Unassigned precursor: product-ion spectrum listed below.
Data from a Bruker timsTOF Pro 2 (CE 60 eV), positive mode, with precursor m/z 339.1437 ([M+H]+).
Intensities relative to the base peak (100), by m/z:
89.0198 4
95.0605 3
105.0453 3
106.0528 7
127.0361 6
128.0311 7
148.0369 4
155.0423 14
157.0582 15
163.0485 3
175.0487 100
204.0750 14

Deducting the [M+H]+ adduct from the precursor gives 339.1437 - 1.0073 = 338.1364 Da.
formula_candidates=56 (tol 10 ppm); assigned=C16H17F3N4O; error=+2.9 ppm; rdbe=9
Key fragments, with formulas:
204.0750 C8H9F3N3+, loss of C8H9NO
175.0487 C7H6F3N2+, loss of C9H12N2O
163.0485 C6H6F3N2+, loss of C10H12N2O
148.0369 C6H5F3N+, loss of C10H13N3O
128.0311 C6H4F2N+, loss of C10H14FN3O
106.0528 C6H6N2+, loss of C10H12F3N2O
Matched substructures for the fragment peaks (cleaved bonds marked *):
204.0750 *CN1CCc2[nH]nc(C(F)(F)F)c2C1
175.0487 *CCc1[nH]nc(C(F)(F)F)c1C*
The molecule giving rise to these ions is O=C(CCN1CCc2[nH]nc(C(F)(F)F)c2C1)Nc1ccccc1 (C16H17F3N4O).
